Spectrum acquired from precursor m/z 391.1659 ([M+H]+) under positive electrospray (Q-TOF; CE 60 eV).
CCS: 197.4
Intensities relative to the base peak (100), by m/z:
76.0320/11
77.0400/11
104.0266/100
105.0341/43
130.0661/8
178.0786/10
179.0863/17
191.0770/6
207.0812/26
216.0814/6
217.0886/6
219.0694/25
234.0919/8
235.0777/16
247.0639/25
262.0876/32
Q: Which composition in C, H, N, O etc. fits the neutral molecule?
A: C23H22N2O4
Q: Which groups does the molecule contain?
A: carboxylic acid, amide, benzene ring, piperidine
Q: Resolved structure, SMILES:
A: Cc1ccc(-c2cnc(-c3ccccc3C(=O)N3CCC(C(=O)O)CC3)o2)cc1
